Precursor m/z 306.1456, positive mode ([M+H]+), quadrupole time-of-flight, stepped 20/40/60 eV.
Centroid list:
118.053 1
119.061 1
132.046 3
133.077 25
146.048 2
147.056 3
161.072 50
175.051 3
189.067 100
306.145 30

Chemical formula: C15H19N3O4
Assigned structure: COC(=O)CCCNC(=O)c1ccc2oc(N(C)C)nc2c1
